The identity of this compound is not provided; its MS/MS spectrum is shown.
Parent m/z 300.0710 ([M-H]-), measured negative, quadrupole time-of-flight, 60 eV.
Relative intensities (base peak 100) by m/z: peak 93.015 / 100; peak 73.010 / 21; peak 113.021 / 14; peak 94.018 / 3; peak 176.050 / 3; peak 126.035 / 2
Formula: C14H9F2N5O
Smiles: O=C(Nc1ccccc1-c1nn[nH]n1)c1cc(F)ccc1F
